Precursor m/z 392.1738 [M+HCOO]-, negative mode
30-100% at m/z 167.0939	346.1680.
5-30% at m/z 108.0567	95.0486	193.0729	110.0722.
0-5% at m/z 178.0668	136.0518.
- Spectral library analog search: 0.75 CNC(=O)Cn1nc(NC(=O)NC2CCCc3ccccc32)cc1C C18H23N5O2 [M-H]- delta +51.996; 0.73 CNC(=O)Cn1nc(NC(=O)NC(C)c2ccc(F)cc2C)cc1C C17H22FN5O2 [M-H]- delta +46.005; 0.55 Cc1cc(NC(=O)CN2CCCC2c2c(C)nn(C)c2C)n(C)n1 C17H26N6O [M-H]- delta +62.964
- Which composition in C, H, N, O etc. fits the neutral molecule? C17H22FN5O2
- Formula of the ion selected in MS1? C18H23FN5O4-
- Assign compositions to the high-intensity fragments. 346.1680 C17H21FN5O2-; 193.0729 C8H9N4O2-; 167.0939 C7H11N4O-; 110.0722 C5H8N3-; 108.0567 C5H6N3-
- Please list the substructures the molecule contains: amide, urea, benzene ring, pyrazole, aryl fluoride
- Deduced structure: CNC(=O)Cn1nc(NC(=O)NC(C)c2ccc(C)c(F)c2)cc1C
- Instrument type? Bruker timsTOF Pro 2
- Which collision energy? stepped 20/40/60 eV
- CCS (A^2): 200.0
